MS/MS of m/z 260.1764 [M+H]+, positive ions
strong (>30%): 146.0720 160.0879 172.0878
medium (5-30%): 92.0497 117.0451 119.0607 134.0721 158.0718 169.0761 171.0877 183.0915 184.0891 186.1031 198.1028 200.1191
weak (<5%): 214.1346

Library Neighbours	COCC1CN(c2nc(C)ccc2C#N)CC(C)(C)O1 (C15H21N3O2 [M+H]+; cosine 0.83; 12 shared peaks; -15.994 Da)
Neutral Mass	259.1685
Formula	C15H21N3O
Precursor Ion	C15H22N3O+
Fragments	172.0878 C10H10N3+, 160.0879 C9H10N3+, 146.0720 C8H8N3+
Smiles	c1(C)ccnc(N2CCC(CO)(C(C)C)C2)c1C#N
Instrument	Bruker timsTOF Pro 2
Collision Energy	40 eV
Ccs	161.1
